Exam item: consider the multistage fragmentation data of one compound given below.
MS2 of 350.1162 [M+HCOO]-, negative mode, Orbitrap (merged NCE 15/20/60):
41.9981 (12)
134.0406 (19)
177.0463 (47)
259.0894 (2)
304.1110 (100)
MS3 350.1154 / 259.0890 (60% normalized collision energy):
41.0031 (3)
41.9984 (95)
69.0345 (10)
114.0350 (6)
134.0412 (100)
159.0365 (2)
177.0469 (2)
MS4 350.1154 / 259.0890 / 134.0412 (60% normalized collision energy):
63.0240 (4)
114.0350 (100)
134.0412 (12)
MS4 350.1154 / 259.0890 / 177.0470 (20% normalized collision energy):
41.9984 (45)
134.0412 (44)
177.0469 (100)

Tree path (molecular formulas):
C16H17FN3O5-, minus C2H5NO3 gives C14H12FN2O2-, minus C6H7NO2 gives C8H5FN-
C16H17FN3O5-, minus C2H5NO3 gives C14H12FN2O2-, minus C5H6O gives C9H6FN2O-
FORMULA	C15H16FN3O3
SMILES	NC(=O)C1(O)CCN(C(=O)c2cc3c(F)cccc3[nH]2)CC1
